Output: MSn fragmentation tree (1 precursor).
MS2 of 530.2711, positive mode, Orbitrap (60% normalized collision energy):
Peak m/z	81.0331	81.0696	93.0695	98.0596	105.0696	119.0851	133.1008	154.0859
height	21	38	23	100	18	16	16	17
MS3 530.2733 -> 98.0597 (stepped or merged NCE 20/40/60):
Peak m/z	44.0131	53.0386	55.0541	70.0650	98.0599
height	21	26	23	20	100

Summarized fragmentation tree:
C27H41NNaO8+ -(C22H33NaO7)-> C5H8NO+
Question: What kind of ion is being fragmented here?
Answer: [M+Na]+
Question: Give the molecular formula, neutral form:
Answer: C27H41NO8
Question: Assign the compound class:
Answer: Fatty Acyls
Question: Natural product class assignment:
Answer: Fatty acids > Fatty amides
Question: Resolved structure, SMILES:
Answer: CC(=O)OC(C)C=CC(=O)NC1CC(C)C(CC=C(C)C=CC2OC(C)(O)CC3(CO3)C2O)OC1C
